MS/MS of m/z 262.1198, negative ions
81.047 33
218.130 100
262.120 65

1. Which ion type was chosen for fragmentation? [M-H]-
2. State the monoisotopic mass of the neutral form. 263.1270
3. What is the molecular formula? C13H17N3O3
4. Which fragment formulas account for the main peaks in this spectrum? 218.130 C12H16N3O-, 81.047 C4H5N2-
5. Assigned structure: Cn1cncc1C(=O)N1CCC2(C(=O)O)CCCC12
6. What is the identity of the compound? rac-(3aR,6aS)-1-(1-methyl-1H-imidazole-5-carbonyl)-octahydrocyclopenta[b]pyrrole-3a-carboxylic acid
7. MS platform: Bruker timsTOF Pro 2
8. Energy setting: 20/40/60 eV combined
9. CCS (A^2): 160.4
